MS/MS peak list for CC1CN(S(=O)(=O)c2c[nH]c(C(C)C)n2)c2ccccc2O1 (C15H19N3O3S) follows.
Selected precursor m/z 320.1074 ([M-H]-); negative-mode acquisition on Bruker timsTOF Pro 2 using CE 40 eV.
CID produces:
{"peak_list": {"65.0143": 47, "108.0690": 999, "109.0405": 169, "124.0638": 609, "172.0311": 121}}
